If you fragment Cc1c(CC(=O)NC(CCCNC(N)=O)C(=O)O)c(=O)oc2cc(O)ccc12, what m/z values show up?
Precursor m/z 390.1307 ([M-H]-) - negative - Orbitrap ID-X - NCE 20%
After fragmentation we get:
390.128:67[C18H20N3O7-] 373.102:22[C18H17N2O7-] 347.122:82[C17H19N2O6-] 346.138:6[C17H20N3O5-] 329.112:23[C17H17N2O5-] 303.133:6[C16H19N2O4-] 215.033:100 189.054:9 174.087:96[C6H12N3O3-] 157.061:6[C6H9N2O3-] 135.044:4[C8H7O2-] 131.082:37[C5H11N2O2-]
